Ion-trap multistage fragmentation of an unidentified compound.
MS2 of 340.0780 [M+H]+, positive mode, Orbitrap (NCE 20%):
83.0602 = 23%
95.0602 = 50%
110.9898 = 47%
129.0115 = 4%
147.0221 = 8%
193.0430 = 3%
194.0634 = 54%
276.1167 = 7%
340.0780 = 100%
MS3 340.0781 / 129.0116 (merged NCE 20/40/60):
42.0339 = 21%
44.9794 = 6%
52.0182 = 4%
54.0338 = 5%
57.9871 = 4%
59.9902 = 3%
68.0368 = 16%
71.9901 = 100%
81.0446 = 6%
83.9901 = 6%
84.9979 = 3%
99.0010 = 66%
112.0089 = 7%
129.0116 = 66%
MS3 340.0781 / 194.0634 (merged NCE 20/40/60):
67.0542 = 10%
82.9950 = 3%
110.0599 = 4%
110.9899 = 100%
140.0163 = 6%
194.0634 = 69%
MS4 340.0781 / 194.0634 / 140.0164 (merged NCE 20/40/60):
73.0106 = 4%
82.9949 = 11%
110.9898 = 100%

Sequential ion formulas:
C14H18N3O3S2+, minus C10H13NO2S gives C4H5N2OS+
C14H18N3O3S2+, minus C4H6N2O2S gives C10H12NOS+, minus C4H6 gives C6H6NOS+
FORMULA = C14H17N3O3S2
SMILES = Cn1ccnc1S(=O)(=O)C1CCN(C(=O)c2ccsc2)CC1
